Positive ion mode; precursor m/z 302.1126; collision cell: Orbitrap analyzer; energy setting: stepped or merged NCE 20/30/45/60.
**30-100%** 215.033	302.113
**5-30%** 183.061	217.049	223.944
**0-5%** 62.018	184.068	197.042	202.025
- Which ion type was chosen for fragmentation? [M+H]+
- How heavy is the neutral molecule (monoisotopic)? 301.1049
- Which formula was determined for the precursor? C16H17FN3S+
- Major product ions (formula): 217.049 C13H10FS+; 215.033 C13H8FS+; 202.025 C12H7FS+
- Formula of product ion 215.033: C13H8FS+
- What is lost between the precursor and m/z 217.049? C3H7N3
- Suggest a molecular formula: C16H16FN3S
- Unsaturation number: 10
- Functional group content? guanidine, benzene ring, aryl fluoride
- SMILES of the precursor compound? Fc1ccc(Sc2ccccc2CNC2=NCCN2)cc1
